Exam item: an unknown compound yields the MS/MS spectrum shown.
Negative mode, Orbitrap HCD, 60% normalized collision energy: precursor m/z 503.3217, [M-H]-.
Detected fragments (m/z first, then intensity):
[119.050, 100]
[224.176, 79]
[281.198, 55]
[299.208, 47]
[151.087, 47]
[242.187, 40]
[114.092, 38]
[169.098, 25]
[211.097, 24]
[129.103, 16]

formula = C27H44N4O5
smiles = CCCCCC(=O)NC(Cc1ccc(O)cc1)C(=O)NC(C(=O)NCCCCCC(N)=O)C(C)CC
name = dihexa
